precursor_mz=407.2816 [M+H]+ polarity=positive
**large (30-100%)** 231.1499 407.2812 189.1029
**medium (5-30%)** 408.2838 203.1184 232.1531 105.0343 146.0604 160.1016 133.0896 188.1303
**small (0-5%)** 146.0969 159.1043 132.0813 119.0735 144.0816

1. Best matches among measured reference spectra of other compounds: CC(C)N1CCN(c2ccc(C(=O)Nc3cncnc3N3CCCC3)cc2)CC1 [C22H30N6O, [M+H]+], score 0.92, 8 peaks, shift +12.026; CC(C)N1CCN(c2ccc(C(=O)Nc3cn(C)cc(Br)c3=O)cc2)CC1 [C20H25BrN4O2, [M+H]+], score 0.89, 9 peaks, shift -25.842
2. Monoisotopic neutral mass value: 406.2733
3. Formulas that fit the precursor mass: C25H34N4O (+2.6 ppm), C25H42S2 (+3.8 ppm), C18H31FN10 (+6.4 ppm); 33 CHNOPSFCl formulas within 10 ppm
4. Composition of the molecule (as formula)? C25H34N4O
5. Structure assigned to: 4-methyl-2-phenyl-1-{4-[4-(propan-2-yl)piperazin-1-yl]benzoyl}piperazine
6. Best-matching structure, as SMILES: CC(C)N1CCN(c2ccc(C(=O)N3CCN(C)CC3c3ccccc3)cc2)CC1
7. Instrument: Bruker timsTOF Pro 2
8. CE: stepped 20/40/60 eV
9. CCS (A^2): 219.0
